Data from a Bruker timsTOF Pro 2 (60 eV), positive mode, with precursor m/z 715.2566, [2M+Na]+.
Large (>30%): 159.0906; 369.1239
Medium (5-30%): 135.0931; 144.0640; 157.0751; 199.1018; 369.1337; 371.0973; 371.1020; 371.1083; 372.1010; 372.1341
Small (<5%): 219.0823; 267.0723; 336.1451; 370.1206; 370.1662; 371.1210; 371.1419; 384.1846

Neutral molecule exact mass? 346.1351. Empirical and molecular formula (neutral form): C18H22N2O3S. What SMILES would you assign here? CC(c1ccccn1)N(C)S(=O)(=O)c1cccc2c1OC(C)(C)C2.
